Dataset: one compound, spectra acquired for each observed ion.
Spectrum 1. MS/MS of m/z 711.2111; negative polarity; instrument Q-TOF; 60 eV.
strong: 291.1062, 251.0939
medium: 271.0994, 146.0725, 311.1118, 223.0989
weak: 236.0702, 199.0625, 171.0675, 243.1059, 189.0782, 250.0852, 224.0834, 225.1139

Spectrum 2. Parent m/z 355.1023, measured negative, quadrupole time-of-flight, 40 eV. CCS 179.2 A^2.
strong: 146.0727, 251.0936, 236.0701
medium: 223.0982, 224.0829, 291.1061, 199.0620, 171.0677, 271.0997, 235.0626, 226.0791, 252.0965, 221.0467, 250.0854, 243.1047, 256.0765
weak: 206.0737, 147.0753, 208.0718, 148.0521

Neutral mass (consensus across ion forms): 356.1092 from 711.2111 as [2M-H]-; 356.1096 from 355.1023 as [M-H]-
Formula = C15H15F3N4O3
Fragments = from the [2M-H]- precursor, 291.1062 C14H13F2N4O-; 251.0939 C14H11N4O-; 223.0989 C13H11N4-; 199.0625 C10H7N4O-; 146.0725 C8H8N3-
Smiles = Cc1cc2ncc(C(=O)N3CCC(C(=O)O)(C(F)(F)F)C3)c(C)n2n1
Name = 1-{2,7-dimethylpyrazolo[1,5-a]pyrimidine-6-carbonyl}-3-(trifluoromethyl)pyrrolidine-3-carboxylic acid
